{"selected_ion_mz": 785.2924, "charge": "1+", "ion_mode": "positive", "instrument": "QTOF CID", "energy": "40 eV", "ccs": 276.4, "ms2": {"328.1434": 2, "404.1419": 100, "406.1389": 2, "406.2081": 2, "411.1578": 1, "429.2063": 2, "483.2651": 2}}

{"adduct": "[2M+Na]+", "formula": "C21H23N3O2S", "precursor_ion": "C42H46N6NaO4S2+", "rdbe": "12"}
